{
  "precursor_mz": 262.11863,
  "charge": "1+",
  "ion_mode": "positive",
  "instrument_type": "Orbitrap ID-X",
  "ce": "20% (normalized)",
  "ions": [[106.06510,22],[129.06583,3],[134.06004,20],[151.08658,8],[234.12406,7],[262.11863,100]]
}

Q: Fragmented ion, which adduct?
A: [M+H]+
Q: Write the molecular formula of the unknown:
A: C13H15N3O3
Q: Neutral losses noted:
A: CO (carbon monoxide) to 234.12406
Q: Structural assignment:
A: O=C1CCC(NC(=O)CCc2cccnc2)C(=O)N1
